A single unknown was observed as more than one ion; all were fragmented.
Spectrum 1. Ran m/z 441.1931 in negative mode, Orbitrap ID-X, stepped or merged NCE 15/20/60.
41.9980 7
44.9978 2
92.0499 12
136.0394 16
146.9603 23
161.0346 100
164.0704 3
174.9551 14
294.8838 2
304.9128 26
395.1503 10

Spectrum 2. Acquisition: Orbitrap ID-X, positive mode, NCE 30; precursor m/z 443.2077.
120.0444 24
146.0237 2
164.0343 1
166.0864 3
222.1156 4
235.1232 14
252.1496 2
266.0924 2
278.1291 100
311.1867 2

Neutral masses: 442.2004 from 441.1931 as [M-H]-, 442.2004 from 443.2077 as [M+H]+.
Assigned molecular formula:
C26H26N4O3
Q: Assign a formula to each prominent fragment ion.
from the [M+H]+ precursor, 278.1291 C17H16N3O+, 235.1232 C16H15N2+, 222.1156 C15H14N2+, 166.0864 C9H12NO2+, 120.0444 C7H6NO+
Molecular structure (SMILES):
CCOC(=O)c1ccccc1NC(=O)NCC(c1cccnc1)c1cn(C)c2ccccc12
What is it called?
ETHYL 2-({[2-(1-METHYL-1H-INDOL-3-YL)-2-(PYRIDIN-3-YL)ETHYL]CARBAMOYL}AMINO)BENZOATE
